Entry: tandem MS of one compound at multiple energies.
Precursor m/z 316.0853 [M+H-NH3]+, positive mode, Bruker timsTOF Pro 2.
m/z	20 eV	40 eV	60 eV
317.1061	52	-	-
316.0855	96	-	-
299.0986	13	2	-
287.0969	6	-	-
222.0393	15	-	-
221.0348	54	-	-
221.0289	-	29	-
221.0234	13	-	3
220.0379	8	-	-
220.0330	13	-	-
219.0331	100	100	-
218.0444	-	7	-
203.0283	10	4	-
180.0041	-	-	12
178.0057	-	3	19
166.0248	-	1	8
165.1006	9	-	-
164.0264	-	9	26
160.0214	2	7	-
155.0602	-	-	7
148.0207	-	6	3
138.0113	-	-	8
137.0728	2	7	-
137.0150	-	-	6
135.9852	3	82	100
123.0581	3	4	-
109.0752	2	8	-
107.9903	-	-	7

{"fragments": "219.0331 C11H8ClN2O+", "formula": "C16H17ClN4O2", "smiles": "Cc1[nH]c(-c2cccc(Cl)c2)nc1C(=O)NC1CC(C(N)=O)C1"}
